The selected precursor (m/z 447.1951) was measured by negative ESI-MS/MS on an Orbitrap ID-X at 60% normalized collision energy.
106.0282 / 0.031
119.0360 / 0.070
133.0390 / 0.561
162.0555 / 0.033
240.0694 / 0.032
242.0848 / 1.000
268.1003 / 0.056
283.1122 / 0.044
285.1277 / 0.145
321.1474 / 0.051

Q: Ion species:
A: [M-H]-
Q: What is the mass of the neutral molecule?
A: 448.2023
Q: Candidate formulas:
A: C19H36F3O4PS (-0.1 ppm), C24H25FN6O2 (+0.2 ppm), C16H32N8O3S2 (-3.4 ppm), C14H32ClF2N8O2P (-4.2 ppm), C17H30F2N8S2 (+4.7 ppm); 90 CHNOPSFCl formulas within 5 ppm
Q: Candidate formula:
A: C24H25FN6O2
Q: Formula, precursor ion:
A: C24H24FN6O2-
Q: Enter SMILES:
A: CC(C)Oc1ccc(C(=O)NCCn2ncc3c(NCc4ccc(F)cc4)ncnc32)cc1
